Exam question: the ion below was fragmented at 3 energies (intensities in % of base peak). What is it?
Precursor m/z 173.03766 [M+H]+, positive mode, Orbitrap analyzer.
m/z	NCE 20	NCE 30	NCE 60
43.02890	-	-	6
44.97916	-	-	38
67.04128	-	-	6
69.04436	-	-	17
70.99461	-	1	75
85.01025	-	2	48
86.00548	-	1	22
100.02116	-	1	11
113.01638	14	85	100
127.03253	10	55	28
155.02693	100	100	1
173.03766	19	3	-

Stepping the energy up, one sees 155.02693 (C6H7N2OS+) lose its lead to 113.01638 (C4H5N2S+).
- What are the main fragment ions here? 155.02693 C6H7N2OS+; 127.03253 C5H7N2S+; 113.01638 C4H5N2S+; 100.02116 C4H6NS+; 86.00548 C3H4NS+
- What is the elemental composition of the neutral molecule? C6H8N2O2S
- Annotation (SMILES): Nc1nc(CCC(=O)O)cs1
